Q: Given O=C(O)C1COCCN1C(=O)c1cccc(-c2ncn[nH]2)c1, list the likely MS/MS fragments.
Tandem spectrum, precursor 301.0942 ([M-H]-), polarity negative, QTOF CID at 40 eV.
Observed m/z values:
144.056	100
188.046	26
143.049	17
257.105	12
213.078	3
172.052	2
